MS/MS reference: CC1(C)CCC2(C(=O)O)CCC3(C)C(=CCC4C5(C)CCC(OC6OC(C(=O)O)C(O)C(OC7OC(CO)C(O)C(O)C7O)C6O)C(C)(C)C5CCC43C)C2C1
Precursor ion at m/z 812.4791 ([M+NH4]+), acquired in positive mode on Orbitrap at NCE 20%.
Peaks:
strong (>30%): 163.0603 191.1797 439.3576
medium (5-30%): 141.0185 145.0497 205.1956 247.1697 339.0925
